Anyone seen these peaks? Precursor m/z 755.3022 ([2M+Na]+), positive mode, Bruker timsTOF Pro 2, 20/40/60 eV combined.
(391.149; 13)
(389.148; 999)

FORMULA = C21H22N2O4
